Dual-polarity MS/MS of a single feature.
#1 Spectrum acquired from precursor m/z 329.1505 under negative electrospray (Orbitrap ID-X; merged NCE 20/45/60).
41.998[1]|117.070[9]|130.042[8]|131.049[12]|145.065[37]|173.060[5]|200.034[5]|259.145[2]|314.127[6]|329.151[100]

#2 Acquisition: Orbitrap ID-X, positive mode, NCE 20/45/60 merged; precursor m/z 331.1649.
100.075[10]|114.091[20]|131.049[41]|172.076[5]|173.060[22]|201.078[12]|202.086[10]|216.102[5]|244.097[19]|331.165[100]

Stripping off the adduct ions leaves 330.1578 from 329.1505 as [M-H]-; 330.1576 from 331.1649 as [M+H]+.
What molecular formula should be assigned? C18H22N2O4
Annotate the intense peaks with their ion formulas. from the [M-H]- precursor, 314.127 C17H18N2O4-; 145.065 C10H9O-; 131.049 C9H7O-; 130.042 C9H6O-; 117.070 C9H9-
Suggested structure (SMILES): CC(=O)C1=C(O)C(=O)N(CCN2CCOCC2)C1c1ccccc1
What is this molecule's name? 4-Acetyl-3-hydroxy-1-(2-morpholin-4-yl-ethyl)-5-phenyl-1,5-dihydro-pyrrol-2-one
